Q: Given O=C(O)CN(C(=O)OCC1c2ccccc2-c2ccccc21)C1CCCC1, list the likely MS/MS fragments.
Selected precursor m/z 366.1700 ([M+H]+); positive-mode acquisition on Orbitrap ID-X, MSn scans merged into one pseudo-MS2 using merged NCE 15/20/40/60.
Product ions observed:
41.0386 ... 0.08 "C3H5+"
69.0697 ... 0.16 "C5H9+"
76.0391 ... 0.24 "C2H6NO2+"
126.0462 ... 0.03
142.0860 ... 0.02 "C7H12NO2+"
144.1017 ... 0.30 "C7H14NO2+"
150.0462 ... 0.10 "C12H6+"
151.0541 ... 0.03 "C12H7+"
152.0618 ... 0.18 "C12H8+"
169.0647 ... 0.02
176.0620 ... 0.16 "C14H8+"
177.0698 ... 0.09 "C14H9+"
178.0776 ... 0.85 "C14H10+"
179.0854 ... 1.00 "C14H11+"
